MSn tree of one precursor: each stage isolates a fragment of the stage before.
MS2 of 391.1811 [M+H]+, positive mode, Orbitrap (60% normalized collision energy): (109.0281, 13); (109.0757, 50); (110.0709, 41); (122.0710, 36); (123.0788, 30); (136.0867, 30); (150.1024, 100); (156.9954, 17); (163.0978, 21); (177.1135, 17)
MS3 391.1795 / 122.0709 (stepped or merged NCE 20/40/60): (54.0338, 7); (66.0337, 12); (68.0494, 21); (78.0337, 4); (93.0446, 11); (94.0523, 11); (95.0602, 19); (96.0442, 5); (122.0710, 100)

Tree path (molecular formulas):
C19H27N4O3S+, minus C13H19NO3S gives C6H8N3+
FORMULA	C19H26N4O3S
SMILES	c1(S(=O)(=O)N2CCN(c3ncncc3C)CC2)ccc(OCCCC)cc1
